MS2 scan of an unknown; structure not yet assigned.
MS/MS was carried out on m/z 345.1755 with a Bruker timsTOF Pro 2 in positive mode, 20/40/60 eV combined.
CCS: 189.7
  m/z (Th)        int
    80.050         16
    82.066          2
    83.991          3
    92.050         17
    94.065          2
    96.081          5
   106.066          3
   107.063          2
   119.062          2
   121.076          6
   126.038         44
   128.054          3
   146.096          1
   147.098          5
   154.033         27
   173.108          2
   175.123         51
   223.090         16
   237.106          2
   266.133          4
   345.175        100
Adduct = [M+H]+
Neutral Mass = 344.1671
Formula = C18H24N4OS
Rdbe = 9
Smiles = CCCc1ncc(C(=O)NC2CCN(Cc3ccncc3)CC2)s1
